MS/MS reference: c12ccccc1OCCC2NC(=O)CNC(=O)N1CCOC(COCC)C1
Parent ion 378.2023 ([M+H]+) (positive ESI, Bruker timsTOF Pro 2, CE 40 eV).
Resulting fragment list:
133.065(100.0) <C9H9O+>|105.070(41.6) <C8H9+>|172.097(14.4) <C8H14NO3+>|128.071(11.5) <C6H10NO2+>|116.071(5.7) <C5H10NO2+>|126.056(4.6) <C6H8NO2+>|88.040(3.7) <C3H6NO2+>|100.076(3.6) <C5H10NO+>
103.055(2.9) <C8H7+>|77.039(2.9) <C6H5+>|201.124(2.8) <C9H17N2O3+>|146.118(2.4) <C7H16NO2+>|79.055(2.3) <C6H7+>
